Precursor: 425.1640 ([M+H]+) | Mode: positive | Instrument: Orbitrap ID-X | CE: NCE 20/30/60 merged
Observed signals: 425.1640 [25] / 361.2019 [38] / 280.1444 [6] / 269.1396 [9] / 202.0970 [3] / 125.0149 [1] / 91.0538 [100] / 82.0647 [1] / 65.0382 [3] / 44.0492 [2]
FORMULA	C22H24N4O3S
SMILES	C12CN(c3nc4c(cc3C#N)COCC4)CC1CN(S(=O)(=O)Cc1ccccc1)C2
